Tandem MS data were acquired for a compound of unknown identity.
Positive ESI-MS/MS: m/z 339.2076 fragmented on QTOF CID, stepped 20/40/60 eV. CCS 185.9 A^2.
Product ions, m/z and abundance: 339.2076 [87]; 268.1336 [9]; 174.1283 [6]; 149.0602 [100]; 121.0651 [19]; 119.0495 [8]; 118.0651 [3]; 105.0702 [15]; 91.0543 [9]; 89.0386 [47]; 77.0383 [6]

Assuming [M+H]+, what neutral mass results? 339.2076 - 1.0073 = 338.2003 Da.
Candidate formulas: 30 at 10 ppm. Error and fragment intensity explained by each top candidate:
C18H27FN2O3 -0.7 ppm, 93%
C21H26N2O2 +2.6 ppm, 97%
C18H30N2O2S -7.3 ppm, 93%
The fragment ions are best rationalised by C21H26N2O2 (delta +2.6 ppm, RDBE 10).
The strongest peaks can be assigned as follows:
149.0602 C9H9O2+, loss of C12H18N2
121.0651 C8H9O+, loss of C13H18N2O
105.0702 C8H9+, loss of C13H18N2O2
91.0543 C7H7+, loss of C14H20N2O2; benzyl/tropylium
89.0386 C7H5+, loss of C14H22N2O2
These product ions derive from COCc1cccc(C(=O)NCc2ccccc2CN2CCCC2)c1, molecular formula C21H26N2O2.
